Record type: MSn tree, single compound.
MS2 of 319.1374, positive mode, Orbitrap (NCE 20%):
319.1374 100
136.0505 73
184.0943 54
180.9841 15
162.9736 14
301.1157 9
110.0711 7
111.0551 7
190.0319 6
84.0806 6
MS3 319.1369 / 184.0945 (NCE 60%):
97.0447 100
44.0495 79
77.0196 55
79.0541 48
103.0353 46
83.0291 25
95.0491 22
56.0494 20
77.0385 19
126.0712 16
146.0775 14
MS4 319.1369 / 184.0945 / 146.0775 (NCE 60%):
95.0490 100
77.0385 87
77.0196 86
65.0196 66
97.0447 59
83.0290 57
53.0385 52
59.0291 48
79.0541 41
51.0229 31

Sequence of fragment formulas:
C13H18F3N4O2+, minus C6H5N3O gives C7H13F3NO+, minus FH3O gives C7H10F2N+
ADDUCT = [M+H]+
FORMULA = C13H17F3N4O2
NAME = 4-hydroxy-N-(2-methylpyrimidin-4-yl)-4-(trifluoromethyl)azepane-1-carboxamide
SMILES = n1ccc(NC(=O)N2CCCC(O)(C(F)(F)F)CC2)nc1C
